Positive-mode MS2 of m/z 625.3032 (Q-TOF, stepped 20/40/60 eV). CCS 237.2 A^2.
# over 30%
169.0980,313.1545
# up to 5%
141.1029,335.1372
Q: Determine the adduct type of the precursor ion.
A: [2M+H]+
Q: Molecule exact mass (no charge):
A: 312.1474
Q: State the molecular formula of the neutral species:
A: C18H20N2O3
Q: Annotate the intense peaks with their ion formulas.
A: 313.1545 C18H21N2O3+; 169.0980 C8H13N2O2+; 141.1029 C7H13N2O+
Q: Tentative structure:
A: CCN1CCN(CCOc2ccc3ccccc3c2)C(=O)C1=O
